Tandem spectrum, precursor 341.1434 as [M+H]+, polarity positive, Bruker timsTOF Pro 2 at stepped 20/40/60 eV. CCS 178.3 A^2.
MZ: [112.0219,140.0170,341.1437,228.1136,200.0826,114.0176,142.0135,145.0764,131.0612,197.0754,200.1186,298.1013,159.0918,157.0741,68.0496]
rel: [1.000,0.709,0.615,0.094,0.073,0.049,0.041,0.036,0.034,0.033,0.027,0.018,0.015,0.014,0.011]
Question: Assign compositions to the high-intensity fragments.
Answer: 228.1136 C13H14N3O+, 140.0170 C6H6NOS+, 112.0219 C5H6NS+
Question: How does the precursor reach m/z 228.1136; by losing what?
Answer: C5H7NS
Question: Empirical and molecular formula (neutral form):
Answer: C18H20N4OS
Question: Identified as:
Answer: 2-[4-(2-ethyl-1,3-thiazole-5-carbonyl)-1,4-diazepan-1-yl]benzonitrile
Question: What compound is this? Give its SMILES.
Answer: CCc1ncc(C(=O)N2CCCN(c3ccccc3C#N)CC2)s1
